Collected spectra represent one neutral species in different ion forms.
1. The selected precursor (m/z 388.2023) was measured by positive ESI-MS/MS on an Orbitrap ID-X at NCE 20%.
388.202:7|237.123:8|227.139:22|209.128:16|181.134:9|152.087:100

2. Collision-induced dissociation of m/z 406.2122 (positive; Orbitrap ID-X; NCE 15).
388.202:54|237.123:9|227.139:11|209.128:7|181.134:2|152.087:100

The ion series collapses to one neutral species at 405.2056 from 388.2023 as [M+H-H2O]+; 405.2049 from 406.2122 as [M+H]+.
Top-ranked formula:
C21H28FN3O4
Write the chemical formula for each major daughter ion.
from the [M+H-H2O]+ precursor, 237.123 C12H17N2O3+, 209.128 C11H17N2O2+, 181.134 C10H17N2O+, 152.087 C9H11FN+
Annotated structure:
CC1CC(C)CC2(C1)NC(=O)N(CC(=O)NC(C)C(O)c1ccc(F)cc1)C2=O
